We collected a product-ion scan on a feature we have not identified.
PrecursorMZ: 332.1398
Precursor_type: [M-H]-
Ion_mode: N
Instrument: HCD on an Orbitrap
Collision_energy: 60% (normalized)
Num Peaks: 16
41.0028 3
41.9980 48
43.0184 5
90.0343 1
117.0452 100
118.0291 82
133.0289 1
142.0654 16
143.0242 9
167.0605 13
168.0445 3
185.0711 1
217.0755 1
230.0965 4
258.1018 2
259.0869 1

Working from [M-H]-: M = 332.1398 + 1.0073 = 333.1471 Da.
The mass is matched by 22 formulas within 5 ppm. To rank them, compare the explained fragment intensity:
C20H19N3O2 -2.0 ppm, 100%
C13H16FN9O +2.7 ppm, 99%
C10H17F2N9O2 -0.8 ppm, 96%
C11H21FN7O2P -2.3 ppm, 91%
Equal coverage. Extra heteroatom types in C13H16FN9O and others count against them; C20H19N3O2 stands (-2.0 ppm, RDBE 13).
Breaking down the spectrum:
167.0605 C11H7N2-, loss of C9H11NO2
143.0242 C8H3N2O-, loss of C12H15NO
142.0654 C10H8N-, loss of C10H10N2O2
118.0291 C7H4NO-, loss of C13H14N2O
117.0452 C7H5N2-, loss of C13H13NO2
43.0184 C2H3O-, loss of C18H15N3O
41.9980 CNO-, loss of C19H18N2O; cyanate
Fragment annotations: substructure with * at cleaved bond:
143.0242 *C(=O)NN=Cc1ccccc1*
142.0654 *c1cc2ccccc2nc1C
118.0291 *N=Cc1ccccc1O*
117.0452 *NN=Cc1ccccc1*
Our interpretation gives N'-(2-ethoxybenzylidene)-2-methyl-3-quinolinecarbohydrazide (C20H19N3O2): CCOc1ccccc1C=NNC(=O)c1cc2ccccc2nc1C
